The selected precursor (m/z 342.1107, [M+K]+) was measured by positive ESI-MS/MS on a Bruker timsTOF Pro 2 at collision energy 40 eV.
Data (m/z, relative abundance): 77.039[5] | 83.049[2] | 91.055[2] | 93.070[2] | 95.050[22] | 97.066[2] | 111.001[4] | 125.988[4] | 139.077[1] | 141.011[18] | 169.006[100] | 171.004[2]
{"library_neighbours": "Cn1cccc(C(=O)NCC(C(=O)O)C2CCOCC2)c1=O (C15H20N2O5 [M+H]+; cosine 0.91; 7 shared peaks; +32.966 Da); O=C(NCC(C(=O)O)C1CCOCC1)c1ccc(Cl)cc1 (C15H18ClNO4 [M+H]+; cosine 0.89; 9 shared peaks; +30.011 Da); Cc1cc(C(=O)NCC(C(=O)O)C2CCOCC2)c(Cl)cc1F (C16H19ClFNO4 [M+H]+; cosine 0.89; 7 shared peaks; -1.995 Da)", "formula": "C17H21NO4", "fragments": "169.006 C9H6KO+; 95.050 C6H7O+; 77.039 C6H5+", "diagnostic_ions": "77.039 = phenyl", "smiles": "CC1(C)CN(C(=O)CC2OC(=O)c3ccccc32)CCCO1", "name": "3-[2-(2,2-dimethyl-1,4-oxazepan-4-yl)-2-oxoethyl]-1,3-dihydro-2-benzofuran-1-one"}
